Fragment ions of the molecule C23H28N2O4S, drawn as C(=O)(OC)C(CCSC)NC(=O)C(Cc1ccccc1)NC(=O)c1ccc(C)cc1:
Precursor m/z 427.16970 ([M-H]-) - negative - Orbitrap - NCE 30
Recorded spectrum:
41.99798 8
46.99548 34
134.06009 100
158.02687 12
186.05452 7
212.07013 31
232.07873 4
236.10631 6
260.07312 73
292.09943 13
303.14828 25
351.15155 5
